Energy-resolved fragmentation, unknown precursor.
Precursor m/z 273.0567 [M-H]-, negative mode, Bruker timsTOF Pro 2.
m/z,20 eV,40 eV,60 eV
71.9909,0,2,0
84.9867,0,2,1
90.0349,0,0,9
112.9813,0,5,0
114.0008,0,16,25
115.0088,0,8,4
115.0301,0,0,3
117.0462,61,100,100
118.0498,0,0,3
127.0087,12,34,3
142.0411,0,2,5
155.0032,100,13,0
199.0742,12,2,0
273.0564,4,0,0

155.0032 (C4H3N4OS-) dominates at low energy and 117.0462 (C7H5N2-) at high energy.
{"formula": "C11H10N6OS", "smiles": "O=C(CSc1nnc(N)[nH]1)Nc1ccc(C#N)cc1"}
